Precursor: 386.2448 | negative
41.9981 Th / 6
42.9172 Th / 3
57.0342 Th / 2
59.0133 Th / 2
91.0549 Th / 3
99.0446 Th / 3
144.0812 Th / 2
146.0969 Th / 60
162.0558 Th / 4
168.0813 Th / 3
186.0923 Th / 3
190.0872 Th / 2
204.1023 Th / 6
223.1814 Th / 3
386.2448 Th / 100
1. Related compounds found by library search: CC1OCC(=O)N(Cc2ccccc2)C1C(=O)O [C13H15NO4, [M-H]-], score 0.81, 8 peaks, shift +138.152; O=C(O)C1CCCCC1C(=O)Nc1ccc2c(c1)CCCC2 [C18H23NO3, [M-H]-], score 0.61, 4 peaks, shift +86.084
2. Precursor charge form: [M-H]-
3. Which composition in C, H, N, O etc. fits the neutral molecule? C22H33N3O3
4. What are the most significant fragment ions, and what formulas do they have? 204.1023 C12H14NO2-; 186.0923 C12H12NO-; 162.0558 C9H8NO2-; 146.0969 C10H12N-; 41.9981 CNO-
5. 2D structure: CC1OCC(=O)N(Cc2ccccc2)C1C(=O)NC1CC(C)(C)NC(C)(C)C1
6. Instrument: Orbitrap ID-X
7. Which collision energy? NCE 20/45/60 merged
